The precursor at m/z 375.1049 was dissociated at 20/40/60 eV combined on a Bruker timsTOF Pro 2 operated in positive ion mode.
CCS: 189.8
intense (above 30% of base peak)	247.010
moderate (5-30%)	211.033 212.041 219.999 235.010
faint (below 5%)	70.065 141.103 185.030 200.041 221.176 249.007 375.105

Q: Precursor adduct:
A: [M+H]+
Q: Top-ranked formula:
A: C18H19ClN4OS
Q: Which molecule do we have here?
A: 1-{[6-(4-chlorophenyl)imidazo[2,1-b][1,3]thiazol-5-yl]methyl}-N-methylpyrrolidine-2-carboxamide
Q: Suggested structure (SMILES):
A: CNC(=O)C1CCCN1Cc1c(-c2ccc(Cl)cc2)nc2sccn12
